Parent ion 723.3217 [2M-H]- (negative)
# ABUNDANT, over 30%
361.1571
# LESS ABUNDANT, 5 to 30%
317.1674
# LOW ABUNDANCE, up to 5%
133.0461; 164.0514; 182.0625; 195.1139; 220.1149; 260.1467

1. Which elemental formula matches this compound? C19H23FN2O4
2. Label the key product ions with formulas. 361.1571 C19H22FN2O4-; 317.1674 C18H22FN2O2-; 182.0625 C9H9FNO2-
3. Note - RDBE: 9
4. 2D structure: O=C(O)CN(Cc1ccc(F)cc1)C(=O)C1CCCN(C(=O)C2CC2)C1
5. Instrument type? Bruker timsTOF Pro 2
6. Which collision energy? 20/40/60 eV combined
7. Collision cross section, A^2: 262.9
